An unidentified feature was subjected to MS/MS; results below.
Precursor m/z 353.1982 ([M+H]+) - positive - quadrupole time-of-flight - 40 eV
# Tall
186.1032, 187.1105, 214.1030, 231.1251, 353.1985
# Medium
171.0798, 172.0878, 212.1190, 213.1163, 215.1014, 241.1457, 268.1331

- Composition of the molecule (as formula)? C20H24N4O2
- Putative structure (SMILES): C#CC(NC(=O)c1cc(C2CC2)nc2c1c(C)nn2C)C1CCOCC1
